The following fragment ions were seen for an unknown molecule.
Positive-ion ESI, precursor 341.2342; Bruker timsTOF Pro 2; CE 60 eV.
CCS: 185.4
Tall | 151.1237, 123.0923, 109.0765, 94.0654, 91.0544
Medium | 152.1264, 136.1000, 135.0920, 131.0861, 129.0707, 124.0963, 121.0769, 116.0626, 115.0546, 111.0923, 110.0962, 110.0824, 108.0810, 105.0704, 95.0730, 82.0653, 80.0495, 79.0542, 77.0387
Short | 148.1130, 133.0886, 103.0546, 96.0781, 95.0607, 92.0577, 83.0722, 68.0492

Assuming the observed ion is [M+H]+, M is 341.2342 - 1.0073 = 340.2269 Da.
There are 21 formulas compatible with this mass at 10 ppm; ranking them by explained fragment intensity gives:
C20H28N4O +1.8 ppm, 92%
C13H25FN10 +6.3 ppm, 92%
C17H29FN4O2 -1.6 ppm, 90%
NOTE: C20H28N4O and C13H25FN10 tie on coverage -> reporting C20H28N4O (+1.8 ppm, RDBE 9)
MS2 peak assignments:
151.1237 C9H15N2+, loss of C11H14N2O
123.0923 C7H11N2+, loss of C13H18N2O
109.0765 C6H9N2+, loss of C14H20N2O
94.0654 C6H8N+, loss of C14H21N3O
91.0544 C7H7+, loss of C13H22N4O; benzyl/tropylium
Substructures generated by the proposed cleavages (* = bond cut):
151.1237 *C(C)Cc1c(C)nn(C)c1C
123.0923 *Cc1c(C)nn(C)c1C
109.0765 *c1c(C)nn(C)c1C
91.0544 *c1ccccc1C
The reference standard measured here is 3-[2-(2-methylphenyl)cyclopropyl]-1-[1-(1,3,5-trimethyl-1H-pyrazol-4-yl)propan-2-yl]urea, C20H28N4O, Cc1ccccc1C1CC1NC(=O)NC(C)Cc1c(C)nn(C)c1C.
